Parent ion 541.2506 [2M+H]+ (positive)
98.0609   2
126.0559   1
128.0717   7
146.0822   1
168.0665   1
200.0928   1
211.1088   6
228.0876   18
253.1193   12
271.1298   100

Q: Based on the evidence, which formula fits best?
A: C12H18N2O5
Q: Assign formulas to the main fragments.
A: 271.1298 C12H19N2O5+, 253.1193 C12H17N2O4+, 228.0876 C10H14NO5+, 211.1088 C10H15N2O3+, 128.0717 C6H10NO2+
Q: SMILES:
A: OC(=O)CC1CN(C(=O)C2CC(=O)N(C)C2)CCO1
Q: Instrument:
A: Bruker timsTOF Pro 2
Q: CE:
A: 20/40/60 eV combined
Q: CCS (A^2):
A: 219.0
